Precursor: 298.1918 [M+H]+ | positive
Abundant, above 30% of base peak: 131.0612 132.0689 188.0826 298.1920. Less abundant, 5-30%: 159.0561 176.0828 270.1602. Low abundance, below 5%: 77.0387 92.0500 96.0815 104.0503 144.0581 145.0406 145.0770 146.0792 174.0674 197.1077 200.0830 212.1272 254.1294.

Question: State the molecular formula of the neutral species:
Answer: C18H23N3O
Question: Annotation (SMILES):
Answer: CC(C)C1N(C(=O)c2cccc3ncn(C)c23)CC12CCC2
Question: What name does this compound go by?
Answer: 1-methyl-7-[1-(propan-2-yl)-2-azaspiro[3.3]heptane-2-carbonyl]-1H-1,3-benzodiazole
Question: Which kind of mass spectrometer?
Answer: Bruker timsTOF Pro 2
Question: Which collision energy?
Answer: 20/40/60 eV combined
Question: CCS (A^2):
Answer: 175.6
